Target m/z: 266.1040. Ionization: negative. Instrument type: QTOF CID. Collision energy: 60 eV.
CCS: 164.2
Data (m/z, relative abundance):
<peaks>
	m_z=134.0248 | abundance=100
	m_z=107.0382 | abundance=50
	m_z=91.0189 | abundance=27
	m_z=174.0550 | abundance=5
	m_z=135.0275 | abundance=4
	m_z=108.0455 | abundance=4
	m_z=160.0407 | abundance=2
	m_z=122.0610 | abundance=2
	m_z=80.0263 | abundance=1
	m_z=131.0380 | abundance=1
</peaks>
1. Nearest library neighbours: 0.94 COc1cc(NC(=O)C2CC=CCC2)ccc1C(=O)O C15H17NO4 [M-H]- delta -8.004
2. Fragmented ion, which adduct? [M-H]-
3. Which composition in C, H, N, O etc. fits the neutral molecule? C13H17NO5
4. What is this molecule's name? 2-methoxy-4-(2-methoxybutanamido)benzoic acid
5. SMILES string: CCC(OC)C(=O)Nc1ccc(C(=O)O)c(OC)c1
